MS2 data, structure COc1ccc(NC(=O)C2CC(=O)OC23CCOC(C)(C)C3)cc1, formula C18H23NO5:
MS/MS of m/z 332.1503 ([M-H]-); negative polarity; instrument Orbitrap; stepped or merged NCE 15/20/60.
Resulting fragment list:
[204.0653,100] [161.0470,43] [134.0237,22] [107.0368,10] [189.0417,7] [188.0339,5] [160.0392,3] [176.0704,3]
